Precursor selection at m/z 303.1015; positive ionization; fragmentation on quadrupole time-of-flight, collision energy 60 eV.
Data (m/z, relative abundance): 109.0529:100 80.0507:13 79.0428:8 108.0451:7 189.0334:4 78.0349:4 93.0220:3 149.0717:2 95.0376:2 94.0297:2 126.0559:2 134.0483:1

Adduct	[M+H]+
Formula	C12H18N2O5S
Smiles	C(C)(C)CC(NS(=O)(=O)c1cncc(OC)c1)C(=O)O
